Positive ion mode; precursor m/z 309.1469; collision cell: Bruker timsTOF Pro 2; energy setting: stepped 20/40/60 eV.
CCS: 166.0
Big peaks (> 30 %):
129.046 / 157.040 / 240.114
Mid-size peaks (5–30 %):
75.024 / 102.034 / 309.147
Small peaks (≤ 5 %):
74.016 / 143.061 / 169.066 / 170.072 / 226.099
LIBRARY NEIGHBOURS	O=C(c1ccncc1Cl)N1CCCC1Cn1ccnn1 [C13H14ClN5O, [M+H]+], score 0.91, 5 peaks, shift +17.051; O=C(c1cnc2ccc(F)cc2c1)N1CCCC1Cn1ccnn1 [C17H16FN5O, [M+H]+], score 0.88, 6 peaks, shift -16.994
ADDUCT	[M+H]+
FORMULA	C16H16N6O
PRECURSOR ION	C16H17N6O+
RDBE	12
SMILES	c1cn(CC2CCCN2C(=O)c2ccnc3ccncc23)nn1
